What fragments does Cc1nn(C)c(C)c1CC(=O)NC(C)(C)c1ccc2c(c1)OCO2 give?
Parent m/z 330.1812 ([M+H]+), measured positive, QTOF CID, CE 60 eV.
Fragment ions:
77.0385: 2 "C6H5+",
79.0541: 2 "C6H7+",
82.0651: 8 "C5H8N+",
105.0702: 7 "C8H9+",
109.0761: 3 "C6H9N2+",
123.0921: 100 "C7H11N2+",
133.0652: 2 "C9H9O+",
135.0447: 2
Ion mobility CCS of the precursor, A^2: 183.8
